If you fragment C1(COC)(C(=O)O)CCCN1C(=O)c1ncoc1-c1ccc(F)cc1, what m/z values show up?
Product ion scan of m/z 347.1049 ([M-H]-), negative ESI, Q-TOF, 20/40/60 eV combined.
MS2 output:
strong (>30%): 271.089 [C15H12FN2O2-]
medium (5-30%): 188.016 [C10H3FNO2-] 162.036 [C9H5FNO-] 347.105 [C17H16FN2O5-] 133.034 [C8H4FN-] 243.094 [C14H12FN2O-] 134.041 [C8H5FN-]
weak (<5%): 244.078 [C14H11FNO2-] 220.042 253.078 [C15H10FN2O-]
CCS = 177.3
